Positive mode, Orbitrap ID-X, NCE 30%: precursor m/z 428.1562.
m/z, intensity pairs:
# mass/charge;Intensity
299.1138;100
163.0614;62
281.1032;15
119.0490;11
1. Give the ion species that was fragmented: [M+H]+
2. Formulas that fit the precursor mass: C18H29ClF2NO4P (-0.4 ppm), C20H21N5O6 (-0.6 ppm), C23H26ClN3OS (+1.0 ppm); 87 CHNOPSFCl formulas within 5 ppm
3. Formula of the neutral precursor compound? C20H21N5O6
4. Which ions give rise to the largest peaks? 281.1032 C15H13N4O2+, 163.0614 C7H7N4O+, 119.0490 C8H7O+
5. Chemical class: Organic acids and derivatives > Carboxylic acids and derivatives > Amino acids, peptides, and analogues
6. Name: (2S)-2-[[4-[2-(4-hydroxy-2-imino-1,7-dihydropyrrolo[2,3-d]pyrimidin-5-yl)ethyl]benzoyl]amino]pentanedioic acid
7. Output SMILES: Nc1nc(=O)c2c(CCc3ccc(C(=O)NC(CCC(=O)O)C(=O)O)cc3)c[nH]c2[nH]1
